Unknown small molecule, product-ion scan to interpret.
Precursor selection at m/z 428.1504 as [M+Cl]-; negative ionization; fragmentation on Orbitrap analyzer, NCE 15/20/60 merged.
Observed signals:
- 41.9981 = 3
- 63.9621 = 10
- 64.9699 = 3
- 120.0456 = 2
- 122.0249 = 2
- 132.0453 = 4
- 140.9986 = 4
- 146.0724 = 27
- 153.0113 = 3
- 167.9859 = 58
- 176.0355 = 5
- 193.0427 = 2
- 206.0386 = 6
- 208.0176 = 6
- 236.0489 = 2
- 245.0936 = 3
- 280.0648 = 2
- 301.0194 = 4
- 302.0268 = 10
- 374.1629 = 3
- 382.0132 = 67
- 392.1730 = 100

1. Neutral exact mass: 393.1801
2. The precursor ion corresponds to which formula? C21H23ClN5O3-
3. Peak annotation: 392.1730 C21H22N5O3-, 146.0724 C8H8N3-, 132.0453 C8H6NO-
4. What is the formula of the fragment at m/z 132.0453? C8H6NO-
5. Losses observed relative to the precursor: ClH (hydrogen chloride) to 392.1730
6. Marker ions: 41.9981 = cyanate
7. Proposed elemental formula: C21H23N5O3
8. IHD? 13
9. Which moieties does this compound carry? amide, benzene ring, pyridine, morpholine, pyrazole
10. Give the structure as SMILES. Cc1c(NC(=O)c2cnc3c(c2)c(C)nn3C)cccc1C(=O)N1CCOCC1
